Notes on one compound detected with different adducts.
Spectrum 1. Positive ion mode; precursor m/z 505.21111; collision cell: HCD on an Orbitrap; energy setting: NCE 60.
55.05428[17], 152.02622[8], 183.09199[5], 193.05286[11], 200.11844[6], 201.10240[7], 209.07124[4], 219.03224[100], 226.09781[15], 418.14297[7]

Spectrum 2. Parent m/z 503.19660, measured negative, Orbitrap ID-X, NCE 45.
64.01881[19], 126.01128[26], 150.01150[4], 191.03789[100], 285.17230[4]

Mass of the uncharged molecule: 504.2038 from 505.21111 as [M+H]+; 504.2039 from 503.19660 as [M-H]-.
What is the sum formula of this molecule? C27H29ClN6O2. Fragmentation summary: from the [M-H]- precursor, 285.17230 C16H21N4O-, 191.03789 C10H8ClN2-, 64.01881 C4H2N-. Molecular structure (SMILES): Cc1c(C(=O)Nc2ccc(N3CCC(N4CCOCC4)CC3)c(C#N)c2)cnn1-c1ccc(Cl)cc1.
